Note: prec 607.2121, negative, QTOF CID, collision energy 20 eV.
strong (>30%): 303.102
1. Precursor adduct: [2M-H]-
2. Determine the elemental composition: C12H20N2O5S
3. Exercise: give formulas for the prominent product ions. 303.102 C12H19N2O5S-
